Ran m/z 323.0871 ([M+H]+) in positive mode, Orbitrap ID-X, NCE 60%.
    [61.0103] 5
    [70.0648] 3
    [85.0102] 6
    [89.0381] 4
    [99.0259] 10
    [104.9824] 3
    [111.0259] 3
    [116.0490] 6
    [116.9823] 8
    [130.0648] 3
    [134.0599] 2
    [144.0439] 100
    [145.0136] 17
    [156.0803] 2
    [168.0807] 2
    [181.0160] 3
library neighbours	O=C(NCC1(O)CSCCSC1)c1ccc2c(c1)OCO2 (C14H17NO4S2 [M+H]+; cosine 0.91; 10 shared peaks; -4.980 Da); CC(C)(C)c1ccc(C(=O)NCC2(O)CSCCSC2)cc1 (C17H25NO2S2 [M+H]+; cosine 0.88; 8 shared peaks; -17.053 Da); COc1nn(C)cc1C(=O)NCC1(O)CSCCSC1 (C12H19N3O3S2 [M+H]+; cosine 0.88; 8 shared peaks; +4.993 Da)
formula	C15H18N2O2S2
precursor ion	C15H19N2O2S2+
smiles	O=C(NCC1(O)CSCCSC1)c1cc2ccccc2[nH]1
name	N-[(6-hydroxy-1,4-dithiepan-6-yl)methyl]-1H-indole-2-carboxamide
